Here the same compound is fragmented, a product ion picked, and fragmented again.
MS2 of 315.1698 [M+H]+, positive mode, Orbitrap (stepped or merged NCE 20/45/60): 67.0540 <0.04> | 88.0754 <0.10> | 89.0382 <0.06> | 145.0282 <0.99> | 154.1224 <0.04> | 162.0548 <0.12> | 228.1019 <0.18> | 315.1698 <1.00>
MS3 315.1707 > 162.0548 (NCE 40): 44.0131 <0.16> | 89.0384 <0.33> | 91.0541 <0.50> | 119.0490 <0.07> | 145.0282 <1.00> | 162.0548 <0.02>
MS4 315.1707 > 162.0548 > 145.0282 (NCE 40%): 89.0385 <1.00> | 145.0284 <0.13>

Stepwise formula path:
C18H23N2O3+ -(C9H15NO)-> C9H8NO2+ -(H3N)-> C9H5O2+
- What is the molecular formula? C18H22N2O3
- Which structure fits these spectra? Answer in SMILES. C1CN(C2(CNC(=O)c3cc4ccccc4o3)CCC2)CCO1
